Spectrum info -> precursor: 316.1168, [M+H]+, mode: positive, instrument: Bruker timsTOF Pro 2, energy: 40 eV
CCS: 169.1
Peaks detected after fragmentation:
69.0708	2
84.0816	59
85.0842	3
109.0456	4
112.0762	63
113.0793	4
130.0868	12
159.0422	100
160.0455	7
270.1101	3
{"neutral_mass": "315.1082", "candidate_formulas": "C15H16F3NO3 (+4.1 ppm), C8H19F2N7S2 (-5.1 ppm), C10H14F5N5O (-7.4 ppm), C11H23FNO4PS (+8.2 ppm), C12H17N3O7 (+9.1 ppm); 47 CHNOPSFCl formulas within 10 ppm", "formula": "C15H16F3NO3", "precursor_ion": "C15H17F3NO3+", "fragments": "159.0422 C8H6F3+, 112.0762 C6H10NO+, 84.0816 C5H10N+", "smiles": "O=C(O)C1CCCN(C(=O)Cc2ccc(C(F)(F)F)cc2)C1", "name": "1-{2-[4-(trifluoromethyl)phenyl]acetyl}piperidine-3-carboxylic acid"}
